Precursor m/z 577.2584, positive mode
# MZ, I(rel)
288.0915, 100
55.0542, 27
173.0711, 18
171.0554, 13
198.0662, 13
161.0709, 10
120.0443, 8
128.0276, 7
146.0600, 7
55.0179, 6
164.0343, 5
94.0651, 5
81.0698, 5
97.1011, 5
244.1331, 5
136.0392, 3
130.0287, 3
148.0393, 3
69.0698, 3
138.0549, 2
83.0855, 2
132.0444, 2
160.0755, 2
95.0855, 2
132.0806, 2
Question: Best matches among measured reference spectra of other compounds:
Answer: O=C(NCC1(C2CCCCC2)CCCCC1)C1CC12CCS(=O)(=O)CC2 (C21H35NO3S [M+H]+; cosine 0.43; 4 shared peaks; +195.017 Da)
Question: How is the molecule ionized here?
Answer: [M+H]+
Question: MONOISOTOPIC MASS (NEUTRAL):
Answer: 576.2519
Question: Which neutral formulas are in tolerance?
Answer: C22H46ClN4O7PS (-0.4 ppm), C30H36N6O4S (-1.3 ppm), C27H42F2N2O5S2 (+1.4 ppm); 247 CHNOPSFCl formulas within 5 ppm
Question: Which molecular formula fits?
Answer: C30H36N6O4S
Question: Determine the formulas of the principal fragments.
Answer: 288.0915 C13H14N5OS+, 173.0711 C10H9N2O+, 55.0542 C4H7+
Question: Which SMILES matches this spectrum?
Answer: CCOC(=O)c1cccc(NC(=O)CCCCCCCSc2nnc(Cc3nn(C)c(=O)c4ccccc34)n2C)c1
Question: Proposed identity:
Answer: IL-15-IN-1
Question: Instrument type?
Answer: Orbitrap ID-X
Question: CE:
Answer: 60% (normalized)
